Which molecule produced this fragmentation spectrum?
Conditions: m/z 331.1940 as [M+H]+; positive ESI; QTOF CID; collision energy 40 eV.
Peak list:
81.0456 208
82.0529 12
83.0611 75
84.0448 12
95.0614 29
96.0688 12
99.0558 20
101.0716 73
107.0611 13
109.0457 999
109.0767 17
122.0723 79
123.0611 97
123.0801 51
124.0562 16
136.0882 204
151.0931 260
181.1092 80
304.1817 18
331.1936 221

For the [M+H]+ case the neutral comes to 331.1940 - 1.0073 = 330.1867 Da.
There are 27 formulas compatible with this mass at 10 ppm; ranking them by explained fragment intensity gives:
C18H23FN4O +3.4 ppm, 100%
C15H24F2N4O2 0.0 ppm, 99%
C16H28FN2O2P -1.6 ppm, 99%
C15H27FN4OS -6.8 ppm, 99%
C17H28ClFN2O -2.1 ppm, 96%
Fragment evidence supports C18H23FN4O and C15H24F2N4O2 equally; accepted formula C18H23FN4O at +3.4 ppm with RDBE 9.
Top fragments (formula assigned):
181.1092 C8H13N4O+, loss of C10H11F
151.0931 C10H12F+, loss of C8H12N4O
109.0457 C7H6F+, loss of C11H18N4O; fluorobenzyl
101.0716 C4H9N2O+, loss of C14H15FN2
83.0611 C4H7N2+, loss of C14H17FN2O
Which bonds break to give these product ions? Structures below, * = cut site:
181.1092 *NC(=O)CN1CCn2cncc2C1
151.0931 *C(c1ccc(F)cc1)C(C)C
109.0457 *C(*)c1ccc(F)cc1
Result: N-[1-(4-fluorophenyl)-2-methylpropyl]-2-{5H,6H,7H,8H-imidazo[1,5-a]pyrazin-7-yl}acetamide | C18H23FN4O | CC(C)C(NC(=O)CN1CCn2cncc2C1)c1ccc(F)cc1
